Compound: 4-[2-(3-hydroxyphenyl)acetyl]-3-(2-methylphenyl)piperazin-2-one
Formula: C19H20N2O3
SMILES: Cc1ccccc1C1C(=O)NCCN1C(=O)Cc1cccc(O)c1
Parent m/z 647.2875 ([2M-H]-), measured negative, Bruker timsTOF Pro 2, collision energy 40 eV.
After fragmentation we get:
strong: [133.030; 323.140]
medium: [189.105]
weak: [280.137]
CCS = 246.5
